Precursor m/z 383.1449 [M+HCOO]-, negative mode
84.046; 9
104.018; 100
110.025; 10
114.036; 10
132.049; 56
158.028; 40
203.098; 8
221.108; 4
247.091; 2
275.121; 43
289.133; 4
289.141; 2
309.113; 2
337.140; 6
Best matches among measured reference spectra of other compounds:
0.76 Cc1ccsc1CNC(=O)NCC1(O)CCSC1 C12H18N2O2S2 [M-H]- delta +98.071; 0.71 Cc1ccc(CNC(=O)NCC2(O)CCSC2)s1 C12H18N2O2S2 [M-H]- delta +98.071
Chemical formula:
C17H23FN2O2S
What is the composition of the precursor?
C18H24FN2O4S-
Major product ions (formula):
275.121 C15H16FN2O2-; 132.049 C5H10NOS-; 104.018 C3H6NOS-
Count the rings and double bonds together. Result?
7
Proposed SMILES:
O=C(NCC1(O)CCSC1)NCC1(c2ccc(F)cc2)CCC1
Instrument:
Bruker timsTOF Pro 2
Energy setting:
40 eV
Collision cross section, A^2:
189.8
